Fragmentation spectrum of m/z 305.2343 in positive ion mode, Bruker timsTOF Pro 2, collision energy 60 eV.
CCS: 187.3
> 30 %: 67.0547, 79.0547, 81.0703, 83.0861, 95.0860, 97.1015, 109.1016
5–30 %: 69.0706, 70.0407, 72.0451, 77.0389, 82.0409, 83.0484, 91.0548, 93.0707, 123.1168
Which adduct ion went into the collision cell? [M+H]+. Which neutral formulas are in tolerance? C17H28N4O (+2.3 ppm), C16H33ClN2O (-3.7 ppm), C16H32O5 (+6.7 ppm), C14H32N4OS (-8.7 ppm); 8 CHNOPSFCl formulas within 10 ppm. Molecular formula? C17H28N4O. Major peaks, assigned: 109.1016 C8H13+, 97.1015 C7H13+, 95.0860 C7H11+, 93.0707 C7H9+, 83.0861 C6H11+, 81.0703 C6H9+, 79.0547 C6H7+, 67.0547 C5H7+. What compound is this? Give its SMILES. O=C(Cn1ccnn1)NCC1(C2CCCCC2)CCCCC1.
